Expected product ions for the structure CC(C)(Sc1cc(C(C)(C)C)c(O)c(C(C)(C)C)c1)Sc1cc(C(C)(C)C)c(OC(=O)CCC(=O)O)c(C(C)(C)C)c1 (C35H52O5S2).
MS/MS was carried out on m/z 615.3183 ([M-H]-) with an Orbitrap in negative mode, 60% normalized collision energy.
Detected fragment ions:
Large (> 30 %) | 236.1234 [C14H20OS-]
Medium (5–30 %) | 221.1001 [C13H17OS-], 237.1313 [C14H21OS-], 277.1622 [C17H25OS-]
